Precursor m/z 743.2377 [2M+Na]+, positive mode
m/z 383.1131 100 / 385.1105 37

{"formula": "C19H21ClN2O3", "fragments": "383.1131 C19H21ClN2NaO3+", "rdbe": "10", "instrument": "Bruker timsTOF Pro 2", "collision_energy": "20/40/60 eV combined", "ccs": "271.4"}
